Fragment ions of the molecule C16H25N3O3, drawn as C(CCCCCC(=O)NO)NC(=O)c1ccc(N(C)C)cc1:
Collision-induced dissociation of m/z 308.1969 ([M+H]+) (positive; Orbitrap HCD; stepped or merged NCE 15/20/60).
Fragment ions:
**intense [>30%]** 148.0757
**moderate [5-30%]** 120.0807
**faint [<5%]** 42.0338,79.0540,308.1978,105.0572
